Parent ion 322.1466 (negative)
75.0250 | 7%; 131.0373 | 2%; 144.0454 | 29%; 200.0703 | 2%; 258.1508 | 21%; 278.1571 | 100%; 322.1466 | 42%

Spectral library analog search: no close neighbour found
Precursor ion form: [M-H]-
Formulas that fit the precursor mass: C10H22FN7O2S (-0.3 ppm), C17H22FNO4 (+1.8 ppm), C14H27Cl2N3O (+2.3 ppm), C15H27F2NS2 (-4.4 ppm), C14H22N5O2P (+8.6 ppm); 31 CHNOPSFCl formulas within 10 ppm
Which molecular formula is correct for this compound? C17H22FNO4
Peak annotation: 278.1571 C16H21FNO2-, 144.0454 C9H6NO-
Candidate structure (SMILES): CCCC1(COC)CCCN1C(=O)c1ccc(C(=O)O)cc1F
Instrument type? Bruker timsTOF Pro 2
Which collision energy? stepped 20/40/60 eV
CCS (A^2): 185.3
